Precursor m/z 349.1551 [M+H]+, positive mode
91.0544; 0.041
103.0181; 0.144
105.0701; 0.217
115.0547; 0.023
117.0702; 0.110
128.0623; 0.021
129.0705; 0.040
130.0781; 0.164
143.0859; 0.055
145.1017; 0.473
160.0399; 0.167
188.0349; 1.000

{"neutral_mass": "348.1474", "formula": "C21H20N2O3", "diagnostic_ions": "91.0544 = benzyl/tropylium", "smiles": "c1cc(C2CCCN2C(=O)c2ccc3c(c2)C(=O)N(C)C3=O)ccc1C", "instrument": "Bruker timsTOF Pro 2", "collision_energy": "40 eV", "ccs": "179.7"}
